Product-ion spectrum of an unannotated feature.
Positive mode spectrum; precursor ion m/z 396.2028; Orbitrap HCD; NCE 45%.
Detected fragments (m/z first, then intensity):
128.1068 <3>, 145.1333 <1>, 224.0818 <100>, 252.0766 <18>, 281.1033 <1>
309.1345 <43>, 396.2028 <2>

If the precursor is [M+H]+, then M = 396.2028 - 1.0073 = 395.1955 Da.
Even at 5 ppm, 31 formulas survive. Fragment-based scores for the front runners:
C13H26F5N5O3 -0.1 ppm, 40%
C21H25N5O3 -0.5 ppm, 100%
C12H27FN9O3P -0.8 ppm, 100%
C13H29N7O5S +1.1 ppm, 40%
Rather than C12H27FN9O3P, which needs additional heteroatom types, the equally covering C21H25N5O3 is selected (-0.5 ppm, RDBE 12).
MS2 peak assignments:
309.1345 C17H17N4O2+, loss of morpholine (C4H9NO)
252.0766 C14H10N3O2+, loss of C7H16N2O
224.0818 C13H10N3O+, loss of C8H16N2O2
For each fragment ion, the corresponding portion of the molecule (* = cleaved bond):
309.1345 *CCCNC(=O)Cn1c(=O)n(-c2ccccc2)c2ncccc21
252.0766 *C(=O)Cn1c(=O)n(-c2ccccc2)c2ncccc21
224.0818 *Cn1c(=O)n(-c2ccccc2)c2ncccc21
Confirmed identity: N-[3-(MORPHOLIN-4-YL)PROPYL]-2-{2-OXO-3-PHENYL-1H,2H,3H-IMIDAZO[4,5-B]PYRIDIN-1-YL}ACETAMIDE, C21H25N5O3, O=C(Cn1c(=O)n(-c2ccccc2)c2ncccc21)NCCCN1CCOCC1
